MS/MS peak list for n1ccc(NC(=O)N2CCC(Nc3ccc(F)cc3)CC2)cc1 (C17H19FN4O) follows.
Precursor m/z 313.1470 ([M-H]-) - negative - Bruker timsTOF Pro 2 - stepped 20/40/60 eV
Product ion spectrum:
**+++ above 30% of base peak** 110.0416 [C6H5FN-],136.0571 [C8H7FN-],193.1150 [C11H14FN2-],313.1473 [C17H18FN4O-]
**++ 5-30%** 134.0421 [C8H5FN-]
**+ below 5%** 93.0460 [C5H5N2-],119.0248 [C6H3N2O-],191.0985 [C11H12FN2-]
Ion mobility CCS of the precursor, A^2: 182.0
